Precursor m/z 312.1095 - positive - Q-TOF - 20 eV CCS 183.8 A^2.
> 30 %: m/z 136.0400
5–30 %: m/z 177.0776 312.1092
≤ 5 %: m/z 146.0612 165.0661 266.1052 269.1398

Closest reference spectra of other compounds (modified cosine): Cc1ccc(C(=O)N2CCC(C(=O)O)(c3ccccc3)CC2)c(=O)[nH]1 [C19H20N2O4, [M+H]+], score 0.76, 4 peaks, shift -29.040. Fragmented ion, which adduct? [M+H]+. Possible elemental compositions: C15H13N5O3 (+1.2 ppm), C15H21NO2S2 (+2.7 ppm), C10H19FN3O5P (-7.8 ppm), C9H17F4NO6 (+9.7 ppm); 40 CHNOPSFCl formulas within 10 ppm. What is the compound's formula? C15H13N5O3. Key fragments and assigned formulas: 177.0776 C8H9N4O+; 136.0400 C7H6NO2+. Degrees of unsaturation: 12. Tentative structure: C(NC(=O)c1ccc(C)[nH]c1=O)c1nc(-c2cccnc2)no1. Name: 6-methyl-2-oxo-N-{[3-(pyridin-3-yl)-1,2,4-oxadiazol-5-yl]methyl}-1,2-dihydropyridine-3-carboxamide.
